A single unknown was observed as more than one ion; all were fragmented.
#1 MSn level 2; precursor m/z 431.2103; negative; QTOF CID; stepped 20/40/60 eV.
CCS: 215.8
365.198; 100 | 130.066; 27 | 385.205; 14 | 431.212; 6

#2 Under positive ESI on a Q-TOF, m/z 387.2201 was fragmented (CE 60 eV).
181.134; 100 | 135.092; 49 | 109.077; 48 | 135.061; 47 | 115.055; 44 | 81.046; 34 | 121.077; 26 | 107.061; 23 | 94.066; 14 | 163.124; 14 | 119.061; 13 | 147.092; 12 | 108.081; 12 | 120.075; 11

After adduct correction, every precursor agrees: 386.2121 from 431.2103 as [M+HCOO]-, 386.2128 from 387.2201 as [M+H]+.
formula: C21H27FN4O2
fragments: from the [M+H]+ precursor, 163.124 C7H16FN2O+; 147.092 C9H11N2+; 135.061 C9H8F+; 119.061 C7H7N2+
smiles: CCn1nccc1C1OCCCC1CNC(=O)NC1c2ccccc2CC1F
